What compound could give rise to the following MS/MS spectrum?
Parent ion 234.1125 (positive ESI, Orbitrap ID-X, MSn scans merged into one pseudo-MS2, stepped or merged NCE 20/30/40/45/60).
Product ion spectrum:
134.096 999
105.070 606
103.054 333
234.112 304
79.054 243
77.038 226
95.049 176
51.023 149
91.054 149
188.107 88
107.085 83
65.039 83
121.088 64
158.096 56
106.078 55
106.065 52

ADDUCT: [M+H]+
FORMULA: C13H15NO3
SMILES: Cc1cccc(N2CC(C(=O)O)CC2=O)c1C
